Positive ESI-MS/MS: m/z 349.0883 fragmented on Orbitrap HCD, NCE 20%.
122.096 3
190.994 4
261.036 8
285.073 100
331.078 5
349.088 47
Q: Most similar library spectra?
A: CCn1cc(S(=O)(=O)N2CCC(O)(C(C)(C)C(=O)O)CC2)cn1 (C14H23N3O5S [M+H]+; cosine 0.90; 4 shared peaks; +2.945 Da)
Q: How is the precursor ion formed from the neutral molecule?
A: [M+H]+
Q: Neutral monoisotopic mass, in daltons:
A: 348.0814
Q: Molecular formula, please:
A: C13H20N2O5S2
Q: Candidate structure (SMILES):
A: Cc1ncc(S(=O)(=O)N2CCC(O)(C(C)(C)C(=O)O)CC2)s1
